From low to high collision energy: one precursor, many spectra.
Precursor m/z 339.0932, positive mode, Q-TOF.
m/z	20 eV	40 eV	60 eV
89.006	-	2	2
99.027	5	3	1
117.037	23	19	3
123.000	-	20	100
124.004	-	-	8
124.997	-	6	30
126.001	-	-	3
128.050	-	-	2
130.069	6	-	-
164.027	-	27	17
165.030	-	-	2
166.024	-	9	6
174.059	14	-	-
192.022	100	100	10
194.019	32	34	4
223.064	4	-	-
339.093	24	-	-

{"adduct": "[M+H]+", "fragments": "192.022 C10H7ClNO+; 174.059 C7H12NO2S+; 164.027 C9H7ClN+; 117.037 C5H9OS+", "formula": "C16H19ClN2O2S", "name": "3-chloro-N,1-dimethyl-N-(1-oxo-1lambda4-thian-4-yl)-1H-indole-2-carboxamide", "smiles": "CN(C(=O)c1c(Cl)c2ccccc2n1C)C1CCS(=O)CC1"}
